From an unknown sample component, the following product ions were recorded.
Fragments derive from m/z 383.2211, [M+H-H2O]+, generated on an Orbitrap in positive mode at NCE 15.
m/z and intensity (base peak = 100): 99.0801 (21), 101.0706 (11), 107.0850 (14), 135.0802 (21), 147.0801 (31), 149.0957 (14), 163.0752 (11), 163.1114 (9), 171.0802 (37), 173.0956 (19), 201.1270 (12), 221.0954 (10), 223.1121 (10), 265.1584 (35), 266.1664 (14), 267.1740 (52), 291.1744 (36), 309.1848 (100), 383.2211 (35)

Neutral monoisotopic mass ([M+H-H2O]+): 383.2211 + 17.0033 = 400.2244 Da
With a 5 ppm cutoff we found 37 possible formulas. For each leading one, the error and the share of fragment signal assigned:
C19H33ClN4O3 +0.7 ppm, 69%
C18H33N4O4P +1.1 ppm, 96%
C24H32O5 -1.5 ppm, 98%
C17H29FN6O4 +2.4 ppm, 98%
Rather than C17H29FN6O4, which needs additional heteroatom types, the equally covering C24H32O5 is selected (-1.5 ppm, RDBE 9).
Top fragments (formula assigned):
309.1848 C21H25O2+, loss of C3H6O2
291.1744 C21H23O+, loss of C3H8O3
267.1740 C19H23O+, loss of C5H8O3
265.1584 C19H21O+, loss of C5H10O3
171.0802 C12H11O+, loss of C12H20O3
These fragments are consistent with deprodone propionate, C24H32O5 (CCC(=O)OC1(C(C)=O)CCC2C3CCC4=CC(=O)C=CC4(C)C3C(O)CC21C).
What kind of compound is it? Pregnane steroids
